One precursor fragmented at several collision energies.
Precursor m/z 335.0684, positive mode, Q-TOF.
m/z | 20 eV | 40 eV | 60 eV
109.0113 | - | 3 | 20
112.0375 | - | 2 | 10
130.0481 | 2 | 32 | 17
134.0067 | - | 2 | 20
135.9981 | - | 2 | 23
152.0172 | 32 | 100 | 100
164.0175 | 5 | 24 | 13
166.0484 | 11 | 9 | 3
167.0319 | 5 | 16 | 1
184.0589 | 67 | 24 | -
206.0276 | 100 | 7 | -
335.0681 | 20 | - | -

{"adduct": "[M+H]+", "fragments": "167.0319 C6H6F3O2+, 166.0484 C6H7F3NO+, 130.0481 C3H7F3NO+", "formula": "C13H13F3N2O3S", "smiles": "O=C(CCn1sc2ccccc2c1=O)NCC(O)C(F)(F)F"}
